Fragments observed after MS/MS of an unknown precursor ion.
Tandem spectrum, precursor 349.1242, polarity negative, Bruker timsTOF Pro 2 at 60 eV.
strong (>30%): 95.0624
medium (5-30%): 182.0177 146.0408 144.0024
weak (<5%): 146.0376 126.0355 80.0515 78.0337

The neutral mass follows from [M-H]- as 349.1242 + 1.0073 = 350.1315 Da.
Formula: C17H20ClFN4O, +1.5 ppm, RDBE 9 (one of 81 candidates at 10 ppm).
Main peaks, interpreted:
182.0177 C9H6ClFN-, loss of C8H13N3O
146.0408 C9H5FN-, loss of C8H14ClN3O
144.0024 C6H4ClFN-, loss of C11H15N3O
The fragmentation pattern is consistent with Cc1[nH]nc(C(=O)N2CCN(c3ccc(Cl)c(F)c3)CC2C)c1C, formula C17H20ClFN4O.
